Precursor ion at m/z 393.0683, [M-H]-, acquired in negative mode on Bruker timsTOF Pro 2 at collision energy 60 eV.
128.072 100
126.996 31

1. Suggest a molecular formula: C18H19ClN2O4S
2. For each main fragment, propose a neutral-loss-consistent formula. 128.072 C6H10NO2-; 126.996 C6H4ClO-
3. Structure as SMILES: C1CCN(C(=O)Cc2csc(COc3ccc(Cl)cc3)n2)CC1C(=O)O
4. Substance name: 1-(2-{2-[(4-chlorophenoxy)methyl]-1,3-thiazol-4-yl}acetyl)piperidine-3-carboxylic acid
